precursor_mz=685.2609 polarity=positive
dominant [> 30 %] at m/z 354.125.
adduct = [2M+Na]+
formula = C17H21N3O2S
instrument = Bruker timsTOF Pro 2
collision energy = 20 eV
ccs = 248.6
